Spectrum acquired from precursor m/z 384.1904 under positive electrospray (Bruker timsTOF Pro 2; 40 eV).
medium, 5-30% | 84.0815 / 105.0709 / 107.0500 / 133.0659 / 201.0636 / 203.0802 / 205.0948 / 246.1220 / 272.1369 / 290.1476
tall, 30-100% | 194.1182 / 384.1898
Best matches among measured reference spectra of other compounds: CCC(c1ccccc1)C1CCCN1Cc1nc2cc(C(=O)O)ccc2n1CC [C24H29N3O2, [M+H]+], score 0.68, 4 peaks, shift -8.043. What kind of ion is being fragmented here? [M+H]+. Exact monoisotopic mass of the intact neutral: 383.1821. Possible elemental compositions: C11H26ClF4N7O (+2.0 ppm), C15H30ClN3O6 (+2.1 ppm), C19H24F3N3O2 (+2.8 ppm), C20H30ClNO4 (-8.4 ppm), C19H30FN3S2 (-8.9 ppm); 68 CHNOPSFCl formulas within 10 ppm. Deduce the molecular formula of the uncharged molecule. C19H24F3N3O2. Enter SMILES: CN(CC(O)COc1ccccc1)CC1CCc2nc(C(F)(F)F)cn2C1.
